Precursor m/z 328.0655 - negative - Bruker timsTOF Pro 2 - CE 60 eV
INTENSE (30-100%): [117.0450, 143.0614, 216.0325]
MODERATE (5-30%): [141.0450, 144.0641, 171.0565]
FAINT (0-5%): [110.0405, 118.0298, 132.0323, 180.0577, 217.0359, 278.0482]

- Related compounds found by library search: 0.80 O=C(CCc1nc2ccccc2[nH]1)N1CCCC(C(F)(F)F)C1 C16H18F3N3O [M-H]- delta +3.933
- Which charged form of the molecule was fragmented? [M-H]-
- Molecular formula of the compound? C17H13ClFN3O
- What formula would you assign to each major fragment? 216.0325 C11H7ClN3-; 143.0614 C9H7N2-; 141.0450 C9H5N2-
- SMILES: Cc1c(C(=O)Nc2ccccc2F)n[nH]c1-c1ccc(Cl)cc1
